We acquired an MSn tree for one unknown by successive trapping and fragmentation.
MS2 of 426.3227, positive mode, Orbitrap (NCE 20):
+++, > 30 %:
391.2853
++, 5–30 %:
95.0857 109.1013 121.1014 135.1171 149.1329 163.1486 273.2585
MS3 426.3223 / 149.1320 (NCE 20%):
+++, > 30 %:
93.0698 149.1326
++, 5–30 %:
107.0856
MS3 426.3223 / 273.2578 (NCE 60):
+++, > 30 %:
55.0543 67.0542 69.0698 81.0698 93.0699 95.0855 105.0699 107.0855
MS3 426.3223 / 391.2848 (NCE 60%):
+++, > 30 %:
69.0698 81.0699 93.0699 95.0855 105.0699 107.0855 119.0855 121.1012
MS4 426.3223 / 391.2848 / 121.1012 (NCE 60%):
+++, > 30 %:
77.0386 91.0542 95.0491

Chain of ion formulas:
C24H44NO5+, minus C13H27NO5 gives C11H17+
C24H44NO5+, minus C4H11NO5 gives C20H33+
C24H44NO5+, minus H5NO gives C24H39O4+, minus C15H26O4 gives C9H13+
Question: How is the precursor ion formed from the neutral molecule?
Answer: [M+NH4]+
Question: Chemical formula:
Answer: C24H40O5
Question: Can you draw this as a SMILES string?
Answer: C=C1CCC2C(C)(C)C(O)CCC2(C)C1CCC(C)CCOC(=O)CCC(=O)O
